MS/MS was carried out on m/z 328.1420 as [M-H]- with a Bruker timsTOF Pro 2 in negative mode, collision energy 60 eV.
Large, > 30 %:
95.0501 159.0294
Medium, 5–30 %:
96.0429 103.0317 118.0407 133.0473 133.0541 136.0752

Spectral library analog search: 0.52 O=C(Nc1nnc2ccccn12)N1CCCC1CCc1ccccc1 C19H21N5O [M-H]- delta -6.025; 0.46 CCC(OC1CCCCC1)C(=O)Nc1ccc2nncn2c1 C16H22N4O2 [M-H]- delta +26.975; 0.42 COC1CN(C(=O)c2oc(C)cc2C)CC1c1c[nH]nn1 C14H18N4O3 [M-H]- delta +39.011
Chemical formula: C16H19N5O3
Annotated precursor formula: C16H18N5O3-
Q: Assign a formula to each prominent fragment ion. 159.0294 C7H3N4O-, 136.0752 C8H10NO-, 95.0501 C6H7O-
Rings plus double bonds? 10
Functional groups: methoxy; urea; pyridine; furan
What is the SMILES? CCc1ccc(C(COC)NC(=O)Nc2nnc3ccccn23)o1
